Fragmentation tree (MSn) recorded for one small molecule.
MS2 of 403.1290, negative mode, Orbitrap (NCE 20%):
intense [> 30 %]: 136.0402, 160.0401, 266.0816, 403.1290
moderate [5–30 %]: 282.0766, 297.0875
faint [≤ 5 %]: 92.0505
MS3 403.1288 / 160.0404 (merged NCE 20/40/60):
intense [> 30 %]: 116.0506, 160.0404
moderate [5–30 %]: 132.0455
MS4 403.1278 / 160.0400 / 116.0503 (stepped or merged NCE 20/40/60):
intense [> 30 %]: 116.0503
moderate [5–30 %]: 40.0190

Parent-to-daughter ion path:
C23H19N2O5-, minus C14H13NO3 gives C9H6NO2-, minus CO2 gives C8H6N-
1. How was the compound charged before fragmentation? [M-H]-
2. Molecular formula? C23H20N2O5
3. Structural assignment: O=C(O)c1ccc(NC(=O)C(Cc2ccc(O)cc2)NC(=O)c2ccccc2)cc1
4. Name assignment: bentiromide
